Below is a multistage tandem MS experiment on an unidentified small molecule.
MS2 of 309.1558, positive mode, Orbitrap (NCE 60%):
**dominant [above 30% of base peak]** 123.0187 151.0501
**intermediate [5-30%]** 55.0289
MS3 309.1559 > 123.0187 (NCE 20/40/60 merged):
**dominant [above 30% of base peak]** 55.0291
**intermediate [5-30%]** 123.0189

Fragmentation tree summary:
C14H21N4O4+ -(C9H18N2O2)-> C5H3N2O2+
adduct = [M+H]+
formula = C14H20N4O4
smiles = CCOC(=O)N1CCN(C(=O)c2cnn3c2OCCC3)CC1
